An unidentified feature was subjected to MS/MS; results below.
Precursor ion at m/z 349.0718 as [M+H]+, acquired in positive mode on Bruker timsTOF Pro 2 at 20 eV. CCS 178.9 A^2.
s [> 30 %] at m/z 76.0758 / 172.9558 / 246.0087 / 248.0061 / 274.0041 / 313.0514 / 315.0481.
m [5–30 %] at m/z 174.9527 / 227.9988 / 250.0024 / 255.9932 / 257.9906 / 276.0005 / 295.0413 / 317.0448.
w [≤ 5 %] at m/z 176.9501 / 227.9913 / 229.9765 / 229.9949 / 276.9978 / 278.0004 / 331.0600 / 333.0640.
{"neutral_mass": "348.0644", "precursor_ion": "C14H19Cl2N2O4+", "fragments": "313.0514 C14H15Cl2N2O2+, 246.0087 C10H10Cl2NO2+, 76.0758 C3H10NO+", "neutral_losses": "H4O2 (two waters) to 313.0514", "formula": "C14H18Cl2N2O4", "rdbe": "6", "groups": "amide, alcohol, benzene ring, aryl chloride", "smiles": "c1c(Cl)ccc(Cl)c1C(=O)NC(C(=O)NC(C)CO)C(C)O"}
